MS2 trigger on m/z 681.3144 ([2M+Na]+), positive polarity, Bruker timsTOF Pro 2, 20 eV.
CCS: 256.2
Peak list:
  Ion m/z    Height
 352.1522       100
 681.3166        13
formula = C19H23NO4
fragments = 352.1522 C19H23NNaO4+
rdbe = 9
